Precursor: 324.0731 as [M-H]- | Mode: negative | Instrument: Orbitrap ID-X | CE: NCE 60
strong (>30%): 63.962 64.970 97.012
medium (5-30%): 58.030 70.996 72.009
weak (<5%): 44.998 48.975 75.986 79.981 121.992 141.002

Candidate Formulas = C15H19NO3S2 (-0.8 ppm), C15H14ClF2N3O (+3.2 ppm), C14H14F2N3O2P (+3.7 ppm); 29 CHNOPSFCl formulas within 5 ppm
Formula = C15H19NO3S2
Fragments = 97.012 C5H5S-; 64.970 HO2S-; 63.962 O2S-
Smiles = Cc1ccsc1C(O)CNS(=O)(=O)CCc1ccccc1
